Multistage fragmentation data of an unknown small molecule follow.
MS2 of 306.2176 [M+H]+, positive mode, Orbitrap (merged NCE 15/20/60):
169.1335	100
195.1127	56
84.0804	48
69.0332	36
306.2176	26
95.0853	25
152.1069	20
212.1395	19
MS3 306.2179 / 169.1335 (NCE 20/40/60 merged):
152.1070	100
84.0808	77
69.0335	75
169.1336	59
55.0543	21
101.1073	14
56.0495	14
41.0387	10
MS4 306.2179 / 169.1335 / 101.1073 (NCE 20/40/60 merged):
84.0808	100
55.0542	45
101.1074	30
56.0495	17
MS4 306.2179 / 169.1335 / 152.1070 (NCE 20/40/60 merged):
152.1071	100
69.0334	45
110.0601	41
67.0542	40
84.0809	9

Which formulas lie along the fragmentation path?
C17H28N3O2+, minus C8H11NO gives C9H17N2O+, minus C4H4O gives C5H13N2+
C17H28N3O2+, minus C8H11NO gives C9H17N2O+, minus H3N gives C9H14NO+
Formula	C17H27N3O2
Name	3-[(cyclohex-1-en-1-yl)methyl]-1-(1-cyclopropanecarbonylpiperidin-4-yl)urea
Smiles	O=C(NCC1=CCCCC1)NC1CCN(C(=O)C2CC2)CC1
